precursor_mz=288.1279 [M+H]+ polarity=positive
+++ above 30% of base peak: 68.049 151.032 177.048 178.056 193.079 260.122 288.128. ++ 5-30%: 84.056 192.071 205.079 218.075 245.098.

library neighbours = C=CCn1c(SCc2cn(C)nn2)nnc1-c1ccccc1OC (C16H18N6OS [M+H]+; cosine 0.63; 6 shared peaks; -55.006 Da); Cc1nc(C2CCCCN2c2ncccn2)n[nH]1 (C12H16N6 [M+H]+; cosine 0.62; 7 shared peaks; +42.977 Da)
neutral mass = 287.1205
candidate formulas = C14H17N5S (+0.5 ppm), C9H20F2N3O3P (-1.4 ppm), C12H19FN3O2P (+2.5 ppm), C11H18FN5OS (-3.4 ppm); 13 CHNOPSFCl formulas within 5 ppm
formula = C14H17N5S
rdbe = 9
name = N-[(1-methyl-1H-1,2,3-triazol-5-yl)methyl]-2-(propan-2-yl)-1,3-benzothiazol-6-amine
smiles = CC(C)c1nc2ccc(NCc3cnnn3C)cc2s1
instrument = Orbitrap ID-X
collision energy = stepped or merged NCE 20/30/60
